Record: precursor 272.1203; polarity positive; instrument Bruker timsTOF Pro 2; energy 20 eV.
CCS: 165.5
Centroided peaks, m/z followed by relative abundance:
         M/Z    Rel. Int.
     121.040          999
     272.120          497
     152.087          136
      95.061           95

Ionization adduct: [M+H]+
Determine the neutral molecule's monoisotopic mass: 271.1121
Looking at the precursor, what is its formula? C15H15FN3O+
Which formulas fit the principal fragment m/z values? 152.087 C9H11FN+, 121.040 C6H5N2O+, 95.061 C5H7N2+
Which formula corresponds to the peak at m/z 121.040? C6H5N2O+
Which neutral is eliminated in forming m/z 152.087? C6H4N2O
Which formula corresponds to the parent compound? C15H14FN3O
How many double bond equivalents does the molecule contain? 10
Notes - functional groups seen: urea; benzene ring; pyridine; aryl fluoride
What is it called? 3-[1-(3-fluorophenyl)cyclopropyl]-1-(pyridin-3-yl)urea
Best-matching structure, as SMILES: O=C(Nc1cccnc1)NC1(c2cccc(F)c2)CC1
